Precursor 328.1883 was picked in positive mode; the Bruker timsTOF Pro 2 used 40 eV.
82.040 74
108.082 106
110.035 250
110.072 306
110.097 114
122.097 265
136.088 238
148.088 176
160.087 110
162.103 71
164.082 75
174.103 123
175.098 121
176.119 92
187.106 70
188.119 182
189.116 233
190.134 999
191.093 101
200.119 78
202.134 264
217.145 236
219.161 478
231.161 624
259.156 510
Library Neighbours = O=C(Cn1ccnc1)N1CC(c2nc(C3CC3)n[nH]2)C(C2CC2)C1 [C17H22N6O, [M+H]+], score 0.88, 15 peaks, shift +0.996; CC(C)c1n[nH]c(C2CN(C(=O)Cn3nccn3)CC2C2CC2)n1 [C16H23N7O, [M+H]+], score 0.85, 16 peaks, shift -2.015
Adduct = [M+H]+
Candidate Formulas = C16H21N7O (+0.8 ppm), C16H29N3S2 (+2.2 ppm), C10H23F2N7O3 (-6.2 ppm), C13H25N7OS (-9.5 ppm); 29 CHNOPSFCl formulas within 10 ppm
Formula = C16H21N7O
Fragments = 259.156 C14H19N4O+; 231.161 C13H19N4+; 219.161 C12H19N4+; 202.134 C12H16N3+; 190.134 C11H16N3+; 122.097 C8H12N+; 110.072 C5H8N3+; 110.035 C4H4N3O+
Groups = amide; pyrrolidine
Smiles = O=C(Cn1cncn1)N1CC(c2nc(C3CC3)n[nH]2)C(C2CC2)C1
